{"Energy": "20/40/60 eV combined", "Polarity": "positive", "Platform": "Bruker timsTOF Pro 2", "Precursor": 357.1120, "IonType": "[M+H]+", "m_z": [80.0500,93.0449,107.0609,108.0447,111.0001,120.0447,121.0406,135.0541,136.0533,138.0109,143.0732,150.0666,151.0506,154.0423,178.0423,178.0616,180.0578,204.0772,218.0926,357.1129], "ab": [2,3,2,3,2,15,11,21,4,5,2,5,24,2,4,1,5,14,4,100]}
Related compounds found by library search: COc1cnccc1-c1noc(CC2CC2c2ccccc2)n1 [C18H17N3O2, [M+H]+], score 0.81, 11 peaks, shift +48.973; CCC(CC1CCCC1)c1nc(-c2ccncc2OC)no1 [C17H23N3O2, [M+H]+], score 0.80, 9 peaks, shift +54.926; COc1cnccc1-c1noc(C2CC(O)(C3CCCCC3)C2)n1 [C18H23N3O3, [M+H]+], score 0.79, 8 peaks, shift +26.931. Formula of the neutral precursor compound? C18H17ClN4O2. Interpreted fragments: 204.0772 C10H10N3O2+, 150.0666 C7H8N3O+, 138.0109 C7H5ClN+. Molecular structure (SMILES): COc1cnccc1-c1noc(C2CCN(c3ccccc3Cl)C2)n1.
